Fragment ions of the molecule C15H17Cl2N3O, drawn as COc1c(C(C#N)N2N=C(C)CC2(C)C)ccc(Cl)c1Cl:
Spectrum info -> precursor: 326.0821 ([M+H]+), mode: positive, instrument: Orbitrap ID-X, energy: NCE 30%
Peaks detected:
{"mz": [97.0756,112.0991,158.9760,213.9819,309.0554], "int": [100,67,3,6,3], "ann": ["C5H9N2+","C6H12N2+","C7H5Cl2+","C9H6Cl2NO+","C15H15Cl2N2O+"]}
